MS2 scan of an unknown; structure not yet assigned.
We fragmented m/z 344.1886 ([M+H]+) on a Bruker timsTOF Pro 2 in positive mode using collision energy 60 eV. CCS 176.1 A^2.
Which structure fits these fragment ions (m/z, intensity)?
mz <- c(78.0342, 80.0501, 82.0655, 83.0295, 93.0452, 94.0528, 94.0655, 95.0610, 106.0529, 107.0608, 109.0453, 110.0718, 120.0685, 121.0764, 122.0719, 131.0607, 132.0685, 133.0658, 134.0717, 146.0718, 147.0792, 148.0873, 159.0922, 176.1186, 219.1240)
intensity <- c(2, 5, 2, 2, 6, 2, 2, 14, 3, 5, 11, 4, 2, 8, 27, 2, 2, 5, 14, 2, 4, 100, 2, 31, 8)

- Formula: C18H22FN5O
- Which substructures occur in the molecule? urea, benzene ring, piperidine, aryl fluoride
- 2D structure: Cc1ccc(N2CCCC(NC(=O)NCc3cccc(F)c3)C2)nn1
